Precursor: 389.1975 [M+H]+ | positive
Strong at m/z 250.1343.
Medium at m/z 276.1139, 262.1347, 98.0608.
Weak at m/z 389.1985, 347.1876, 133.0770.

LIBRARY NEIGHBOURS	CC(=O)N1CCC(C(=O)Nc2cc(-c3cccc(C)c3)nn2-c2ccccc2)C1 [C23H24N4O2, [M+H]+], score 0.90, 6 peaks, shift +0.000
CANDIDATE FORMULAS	C23H24N4O2 (+0.8 ppm), C14H30ClFN4O5 (+3.5 ppm), C17H26F2N4O4 (-5.1 ppm), C12H24N10O5 (-7.4 ppm), C12H30Cl2N8O2 (+8.6 ppm); 88 CHNOPSFCl formulas within 10 ppm
FORMULA	C23H24N4O2
SMILES	CC(=O)N1CCC(C(=O)Nc2cc(-c3ccc(C)cc3)nn2-c2ccccc2)C1
INSTRUMENT	Bruker timsTOF Pro 2
COLLISION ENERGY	40 eV
CCS	197.5
